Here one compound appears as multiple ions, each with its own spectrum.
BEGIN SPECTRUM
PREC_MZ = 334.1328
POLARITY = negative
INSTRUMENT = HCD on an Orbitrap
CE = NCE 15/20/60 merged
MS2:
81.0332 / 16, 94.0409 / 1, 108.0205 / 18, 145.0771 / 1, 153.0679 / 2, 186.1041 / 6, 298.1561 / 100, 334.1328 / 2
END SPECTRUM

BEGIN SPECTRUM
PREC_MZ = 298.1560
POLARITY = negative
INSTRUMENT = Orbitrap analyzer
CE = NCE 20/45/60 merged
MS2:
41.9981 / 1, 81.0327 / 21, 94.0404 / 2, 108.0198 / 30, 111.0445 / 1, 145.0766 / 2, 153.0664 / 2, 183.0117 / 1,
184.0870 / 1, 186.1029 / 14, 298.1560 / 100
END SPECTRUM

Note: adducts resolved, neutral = 299.1634 from 334.1328 as [M+Cl]-; 299.1633 from 298.1560 as [M-H]-.
Formula: C17H21N3O2
Fragments: from the [M-H]- precursor, 186.1029 C11H12N3-; 108.0198 C4H2N3O-; 81.0327 C3H3N3-
Smiles: Cc1cccc(Cn2nccc2NC(=O)C2CCOCC2)c1
